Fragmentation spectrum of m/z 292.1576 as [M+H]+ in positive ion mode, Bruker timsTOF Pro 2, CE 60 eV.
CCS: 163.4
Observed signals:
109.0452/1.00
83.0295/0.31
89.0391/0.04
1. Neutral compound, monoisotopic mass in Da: 291.1495
2. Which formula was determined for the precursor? C14H19FN5O+
3. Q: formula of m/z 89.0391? C7H5+
4. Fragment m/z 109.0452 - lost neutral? C7H13N5O
5. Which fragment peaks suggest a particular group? 109.0452 = fluorobenzyl
6. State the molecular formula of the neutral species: C14H18FN5O
7. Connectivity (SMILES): OCC1CCN(c2nnnn2Cc2ccccc2F)CC1
